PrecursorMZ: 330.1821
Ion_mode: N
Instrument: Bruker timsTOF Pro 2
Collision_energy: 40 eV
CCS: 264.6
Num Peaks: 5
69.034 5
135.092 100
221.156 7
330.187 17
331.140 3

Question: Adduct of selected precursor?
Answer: [M-H]-
Question: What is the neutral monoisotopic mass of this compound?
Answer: 331.1896
Question: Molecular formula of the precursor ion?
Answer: C18H24N3O3-
Question: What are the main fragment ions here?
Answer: 135.092 C8H11N2-, 69.034 C4H5O-
Question: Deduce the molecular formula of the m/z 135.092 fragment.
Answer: C8H11N2-
Question: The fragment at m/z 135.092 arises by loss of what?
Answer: C10H13NO3
Question: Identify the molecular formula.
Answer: C18H25N3O3
Question: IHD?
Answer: 8
Question: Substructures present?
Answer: carboxylic acid; amide; pyrrolidine; pyrazole
Question: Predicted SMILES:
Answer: C1CCCC1n1ccc(C(=O)N2C(C(=O)O)CC3CCCCC32)n1
